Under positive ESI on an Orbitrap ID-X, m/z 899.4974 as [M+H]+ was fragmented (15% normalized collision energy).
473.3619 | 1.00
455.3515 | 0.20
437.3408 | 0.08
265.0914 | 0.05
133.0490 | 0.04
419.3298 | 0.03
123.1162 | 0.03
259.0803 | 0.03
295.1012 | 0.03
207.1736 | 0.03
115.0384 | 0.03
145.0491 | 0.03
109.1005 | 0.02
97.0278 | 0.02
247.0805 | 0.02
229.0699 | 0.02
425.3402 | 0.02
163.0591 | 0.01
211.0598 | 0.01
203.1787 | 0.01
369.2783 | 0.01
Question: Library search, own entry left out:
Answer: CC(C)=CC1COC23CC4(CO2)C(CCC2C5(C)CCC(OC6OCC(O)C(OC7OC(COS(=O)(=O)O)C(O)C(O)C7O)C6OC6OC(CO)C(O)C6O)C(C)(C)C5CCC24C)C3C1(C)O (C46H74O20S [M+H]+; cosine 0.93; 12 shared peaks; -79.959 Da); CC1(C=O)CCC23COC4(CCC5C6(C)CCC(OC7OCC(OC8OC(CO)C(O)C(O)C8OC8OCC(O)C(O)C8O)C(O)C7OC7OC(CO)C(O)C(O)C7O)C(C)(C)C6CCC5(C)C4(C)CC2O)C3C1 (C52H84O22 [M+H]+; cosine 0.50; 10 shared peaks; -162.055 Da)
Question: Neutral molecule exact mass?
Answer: 898.4926
Question: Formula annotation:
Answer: C46H74O17
Question: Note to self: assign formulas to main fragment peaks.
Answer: 473.3619 C30H49O4+, 455.3515 C30H47O3+, 437.3408 C30H45O2+, 419.3298 C30H43O+, 133.0490 C5H9O4+
Question: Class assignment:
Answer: Prenol lipids
Question: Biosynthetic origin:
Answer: Terpenoids / Triterpenoids / Dammarane and Protostane triterpenoids
Question: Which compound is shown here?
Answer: Bacopasaponin C
Question: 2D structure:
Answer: CC(C)=CC1COC23CC4(CO2)C(CCC2C5(C)CCC(OC6OCC(O)C(OC7OC(CO)C(O)C(O)C7O)C6OC6OC(CO)C(O)C6O)C(C)(C)C5CCC24C)C3C1(C)O
Question: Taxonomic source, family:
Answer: Plantaginaceae
